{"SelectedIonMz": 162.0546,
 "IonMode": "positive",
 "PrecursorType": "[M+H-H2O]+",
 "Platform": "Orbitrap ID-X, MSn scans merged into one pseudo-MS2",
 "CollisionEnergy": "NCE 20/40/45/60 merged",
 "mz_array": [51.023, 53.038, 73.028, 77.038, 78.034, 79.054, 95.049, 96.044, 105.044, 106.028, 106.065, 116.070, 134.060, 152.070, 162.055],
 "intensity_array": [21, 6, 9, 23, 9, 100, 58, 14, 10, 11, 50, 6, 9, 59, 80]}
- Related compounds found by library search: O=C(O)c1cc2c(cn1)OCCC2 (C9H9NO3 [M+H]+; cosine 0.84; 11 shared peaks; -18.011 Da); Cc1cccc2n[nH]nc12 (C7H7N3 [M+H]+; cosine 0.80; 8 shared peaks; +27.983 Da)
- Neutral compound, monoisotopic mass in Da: 179.0582
- Candidate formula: C9H9NO3
- Parent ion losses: CO (carbon monoxide) to 134.060
- How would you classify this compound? Organoheterocyclic compounds > Pyridines and derivatives
- Which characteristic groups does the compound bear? carboxylic acid; pyridine
- Name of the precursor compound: 2-hydroxy-6,7-dihydro-5H-cyclopenta[b]pyridine-3-carboxylic acid
- Structural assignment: O=C(O)c1cc2c([nH]c1=O)CCC2
